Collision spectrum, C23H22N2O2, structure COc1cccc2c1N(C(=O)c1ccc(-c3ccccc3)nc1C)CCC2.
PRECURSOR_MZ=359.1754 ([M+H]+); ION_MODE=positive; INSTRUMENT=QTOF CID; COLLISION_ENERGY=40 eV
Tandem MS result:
141.0706; 0.04
167.0737; 0.03
168.0816; 0.54
196.0767; 1.00
198.0901; 0.05
299.1547; 0.05
359.1758; 0.08
